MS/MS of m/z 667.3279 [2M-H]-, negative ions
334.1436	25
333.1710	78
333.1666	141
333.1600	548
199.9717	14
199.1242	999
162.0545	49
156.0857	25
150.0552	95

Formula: C21H22N2O2
Precursor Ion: C42H43N4O4-
Fragments: 333.1600 C21H21N2O2-, 199.1242 C13H15N2-, 162.0545 C9H8NO2-, 150.0552 C8H8NO2-
Groups: amide, phenol, benzene ring, indole, piperidine
Smiles: Cc1ccc(C(=O)N2CCC(c3cc4ccccc4[nH]3)CC2)c(O)c1
Instrument: Bruker timsTOF Pro 2
Collision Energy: 60 eV
Ccs: 263.1
